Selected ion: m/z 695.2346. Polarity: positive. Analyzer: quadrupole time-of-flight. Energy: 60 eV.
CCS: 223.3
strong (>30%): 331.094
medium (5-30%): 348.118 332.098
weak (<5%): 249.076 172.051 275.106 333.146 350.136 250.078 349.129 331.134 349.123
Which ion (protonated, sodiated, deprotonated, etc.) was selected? [2M+H]+. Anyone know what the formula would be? C17H13N7O2. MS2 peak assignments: 331.094 C17H11N6O2+, 249.076 C14H9N4O+, 172.051 C9H6N3O+. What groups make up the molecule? amide; benzene ring; pyrazole. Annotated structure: NC(=O)c1n[nH]c2ccc(NC(=O)c3ccc(-n4cnnc4)cc3)cc12. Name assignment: 5-[4-(4H-1,2,4-triazol-4-yl)benzamido]-1H-indazole-3-carboxamide.
